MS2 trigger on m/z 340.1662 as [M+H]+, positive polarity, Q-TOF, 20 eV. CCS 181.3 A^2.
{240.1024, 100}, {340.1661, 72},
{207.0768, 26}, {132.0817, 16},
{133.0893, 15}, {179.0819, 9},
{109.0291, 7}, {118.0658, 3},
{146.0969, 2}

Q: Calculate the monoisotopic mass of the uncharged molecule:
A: 339.1583
Q: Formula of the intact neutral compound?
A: C19H21N3O3
Q: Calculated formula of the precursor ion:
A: C19H22N3O3+
Q: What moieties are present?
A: amide; lactam; aniline nitrogen; benzene ring; piperazine; furan
Q: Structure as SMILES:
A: CC1Cc2ccccc2N1Cc1occc1C(=O)N1CCNC(=O)C1
Q: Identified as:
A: 4-{2-[(2-methyl-2,3-dihydro-1H-indol-1-yl)methyl]furan-3-carbonyl}piperazin-2-one
